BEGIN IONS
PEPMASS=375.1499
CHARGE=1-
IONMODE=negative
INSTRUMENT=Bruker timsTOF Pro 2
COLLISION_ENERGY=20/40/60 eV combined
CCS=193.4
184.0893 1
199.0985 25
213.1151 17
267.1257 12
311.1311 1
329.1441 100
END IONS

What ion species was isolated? [M+HCOO]-. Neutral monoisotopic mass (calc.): 330.1514. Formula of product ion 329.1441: C17H21N4OS-. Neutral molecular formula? C17H22N4OS. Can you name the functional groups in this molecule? alcohol; thioether; pyridine; pyrimidine. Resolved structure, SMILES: Cc1nc(-c2ccncc2)nc(NCC2(O)CCSCC2)c1C.
